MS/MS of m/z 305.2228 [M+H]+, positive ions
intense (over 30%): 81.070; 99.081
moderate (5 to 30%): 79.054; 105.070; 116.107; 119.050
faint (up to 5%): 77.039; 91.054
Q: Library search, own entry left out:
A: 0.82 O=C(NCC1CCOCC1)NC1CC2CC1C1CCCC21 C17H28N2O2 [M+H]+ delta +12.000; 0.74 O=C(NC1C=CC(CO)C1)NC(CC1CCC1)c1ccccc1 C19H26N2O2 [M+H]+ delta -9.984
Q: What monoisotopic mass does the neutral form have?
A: 304.2151
Q: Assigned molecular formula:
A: C18H28N2O2
Q: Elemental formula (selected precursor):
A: C18H29N2O2+
Q: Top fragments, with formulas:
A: 99.081 C6H11O+; 81.070 C6H9+; 79.054 C6H7+
Q: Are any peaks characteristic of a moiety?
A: 77.039 = phenyl
Q: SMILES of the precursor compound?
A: Cc1ccccc1C(C)(C)CNC(=O)NC1CCCOCC1
Q: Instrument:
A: Bruker timsTOF Pro 2
Q: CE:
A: 40 eV
Q: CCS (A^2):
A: 170.1
